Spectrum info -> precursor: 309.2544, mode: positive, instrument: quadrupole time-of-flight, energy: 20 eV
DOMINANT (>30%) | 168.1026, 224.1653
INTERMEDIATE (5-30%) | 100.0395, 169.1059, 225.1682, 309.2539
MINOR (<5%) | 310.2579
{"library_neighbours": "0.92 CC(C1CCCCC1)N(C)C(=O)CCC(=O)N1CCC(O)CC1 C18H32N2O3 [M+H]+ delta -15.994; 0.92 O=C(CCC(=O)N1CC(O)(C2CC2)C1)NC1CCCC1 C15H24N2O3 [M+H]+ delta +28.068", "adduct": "[M+H]+", "formula": "C18H32N2O2", "fragments": "224.1653 C13H22NO2+; 168.1026 C9H14NO2+; 100.0395 C4H6NO2+", "smiles": "O=C(CCC(=O)NC1CCCC1)NCCCC1CCCCC1"}
